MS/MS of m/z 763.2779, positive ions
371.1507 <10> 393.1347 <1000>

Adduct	[2M+Na]+
Neutral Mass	370.1441
Formula	C19H19FN4O3
Instrument	Bruker timsTOF Pro 2
Collision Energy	20 eV
Ccs	262.1
